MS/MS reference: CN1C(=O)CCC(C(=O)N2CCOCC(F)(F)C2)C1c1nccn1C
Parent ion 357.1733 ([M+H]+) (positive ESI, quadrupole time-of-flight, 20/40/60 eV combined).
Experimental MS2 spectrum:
95.061[7] (C5H7N2+) | 120.026[18] (C4H4F2NO+)
133.077[36] | 135.092[8]
138.056[9] | 161.072[28]
164.052[12] (C6H8F2NO2+) | 189.067[39]
192.114[7] (C10H14N3O+) | 220.109[52]
326.132[18] (C15H18F2N3O3+) | 357.174[100] (C16H23F2N4O3+)
CCS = 173.0
